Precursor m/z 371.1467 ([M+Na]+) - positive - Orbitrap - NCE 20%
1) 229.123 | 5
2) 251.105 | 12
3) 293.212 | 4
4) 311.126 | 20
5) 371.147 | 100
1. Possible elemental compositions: C19H24O6 (+0.5 ppm), C12H21F5N4O2 (-2.8 ppm), C12H22ClFN8O (-4.1 ppm), C14H24F4O5 (+4.3 ppm); 34 CHNOPSFCl formulas within 5 ppm
2. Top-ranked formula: C19H24O6
3. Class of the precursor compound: Lipids and lipid-like molecules > Prenol lipids > Sesquiterpenoids
4. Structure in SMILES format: CC(=O)OC1CCC(C)C2(C)C(OC(C)=O)c3c(C)coc3C(=O)C12
